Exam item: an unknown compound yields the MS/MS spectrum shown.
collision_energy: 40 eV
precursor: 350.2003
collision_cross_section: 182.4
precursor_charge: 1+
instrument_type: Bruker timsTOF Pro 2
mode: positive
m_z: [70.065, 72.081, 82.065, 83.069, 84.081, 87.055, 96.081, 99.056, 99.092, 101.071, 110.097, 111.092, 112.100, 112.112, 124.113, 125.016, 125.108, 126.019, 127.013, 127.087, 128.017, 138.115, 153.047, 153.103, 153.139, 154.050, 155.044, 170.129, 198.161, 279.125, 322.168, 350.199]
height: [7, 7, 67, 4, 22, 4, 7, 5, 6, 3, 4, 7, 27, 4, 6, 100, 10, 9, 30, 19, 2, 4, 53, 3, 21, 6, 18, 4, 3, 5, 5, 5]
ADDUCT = [M+H]+
NEUTRAL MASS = 349.1921
PRECURSOR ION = C19H29ClN3O+
FRAGMENTS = 153.047 C9H10Cl+; 125.016 C7H6Cl+; 82.065 C5H8N+
DIAGNOSTIC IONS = 125.016 = chlorobenzyl, 70.065 = pyrrolinium (proline/pyrrolidine immonium)
FORMULA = C19H28ClN3O
RDBE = 7
GROUPS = amide, tertiary amine, benzene ring, pyrrolidine, aryl chloride
SMILES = CCC(NC(=O)CN1CCC(N2CCCC2)C1)c1ccc(Cl)cc1
